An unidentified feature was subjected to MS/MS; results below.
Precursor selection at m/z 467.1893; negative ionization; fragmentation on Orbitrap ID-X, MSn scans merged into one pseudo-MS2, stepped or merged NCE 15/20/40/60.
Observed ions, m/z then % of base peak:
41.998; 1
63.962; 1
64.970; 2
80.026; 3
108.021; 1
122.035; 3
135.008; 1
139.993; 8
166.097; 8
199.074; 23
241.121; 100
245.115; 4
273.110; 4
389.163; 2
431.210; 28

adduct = [M+Cl]-
formula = C22H32N4O3S
smiles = CCN(C1CCCCC1)S(=O)(=O)c1ccc(C(=O)Nc2cc(C)nn2C(C)C)cc1
